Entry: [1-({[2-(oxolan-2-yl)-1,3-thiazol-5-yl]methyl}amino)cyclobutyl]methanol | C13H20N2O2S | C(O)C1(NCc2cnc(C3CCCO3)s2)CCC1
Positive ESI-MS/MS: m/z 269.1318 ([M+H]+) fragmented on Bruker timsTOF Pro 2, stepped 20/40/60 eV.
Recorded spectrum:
mzs: [94.030, 98.007, 126.000, 135.068, 140.017, 168.048, 196.080, 269.132]
intensities: [23, 43, 49, 20, 24, 100, 35, 26]
ion: [null, "C4H4NS+", "C5H4NOS+", null, "C6H6NOS+", "C8H10NOS+", "C10H14NOS+", "C13H21N2O2S+"]
Collision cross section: 165.7
